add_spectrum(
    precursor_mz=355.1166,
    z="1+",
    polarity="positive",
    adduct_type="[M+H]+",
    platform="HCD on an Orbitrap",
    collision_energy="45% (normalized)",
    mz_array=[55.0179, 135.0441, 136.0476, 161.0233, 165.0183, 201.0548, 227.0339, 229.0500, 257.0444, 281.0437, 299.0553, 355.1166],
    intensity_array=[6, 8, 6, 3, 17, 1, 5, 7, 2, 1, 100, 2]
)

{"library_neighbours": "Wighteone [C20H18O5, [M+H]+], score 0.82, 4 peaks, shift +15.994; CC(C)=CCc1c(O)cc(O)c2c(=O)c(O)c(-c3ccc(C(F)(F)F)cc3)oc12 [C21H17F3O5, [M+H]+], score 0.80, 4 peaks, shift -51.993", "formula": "C20H18O6", "fragments": "299.0553 C16H11O6+; 229.0500 C13H9O4+; 135.0441 C8H7O2+", "neutral_losses": "C4H8 (butene) to 299.0553", "rdbe": "12", "class": "Phenylpropanoids and polyketides > Isoflavonoids", "np_class": "Shikimates and Phenylpropanoids > Isoflavonoids > Isoflavones", "groups": "phenol, benzene ring, prenyl", "smiles": "Oc1cc(O)ccc1-c1coc2c(CC=C(C)C)c(O)cc(O)c2c1=O", "name": "2,3-Dehydrokievitone"}
